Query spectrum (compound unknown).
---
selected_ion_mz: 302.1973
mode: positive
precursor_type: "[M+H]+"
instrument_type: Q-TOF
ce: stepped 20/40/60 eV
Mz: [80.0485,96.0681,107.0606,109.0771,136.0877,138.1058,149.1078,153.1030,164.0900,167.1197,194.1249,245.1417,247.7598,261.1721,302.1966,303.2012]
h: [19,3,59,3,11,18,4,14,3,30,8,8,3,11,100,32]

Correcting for [M+H]+, the parent compound comes out at 302.1973 - 1.0073 = 301.1900 Da.
Formula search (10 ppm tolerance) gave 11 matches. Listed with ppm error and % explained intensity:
C16H23N5O -0.8 ppm, 80%
C13H24FN5O2 -4.6 ppm, 80%
C14H28N3O2P -6.3 ppm, 80%
C15H28ClN3O -6.9 ppm, 47%
Tied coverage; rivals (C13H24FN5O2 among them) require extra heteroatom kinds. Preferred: C16H23N5O, -0.8 ppm, RDBE 8.
Explaining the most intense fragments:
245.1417 C13H17N4O+, loss of C3H7N
167.1197 C9H15N2O+, loss of C7H9N3
153.1030 C8H13N2O+, loss of C8H11N3
149.1078 C9H13N2+, loss of C7H11N3O
136.0877 C7H10N3+, loss of C9H14N2O
107.0606 C6H7N2+, loss of C10H17N3O
Solution: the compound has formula C16H23N5O and SMILES CCc1nnc(C2CCCN(Cc3cnc(C)nc3)C2C)o1.
Remember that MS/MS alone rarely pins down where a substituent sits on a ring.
